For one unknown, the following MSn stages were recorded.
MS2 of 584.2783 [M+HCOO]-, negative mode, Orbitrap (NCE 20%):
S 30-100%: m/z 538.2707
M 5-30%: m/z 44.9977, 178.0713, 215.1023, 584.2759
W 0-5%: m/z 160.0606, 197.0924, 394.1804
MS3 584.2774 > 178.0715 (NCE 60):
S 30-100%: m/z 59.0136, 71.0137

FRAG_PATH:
C22H42N5O13- -(C16H30N4O8)-> C6H12NO5-
FORMULA	C21H41N5O11
NP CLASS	Carbohydrates; Polyols
NAME	apramycin
SMILES	CNC1C(OC2OC(CO)C(N)C(O)C2O)OC2CC(N)C(OC3C(N)CC(N)C(O)C3O)OC2C1O
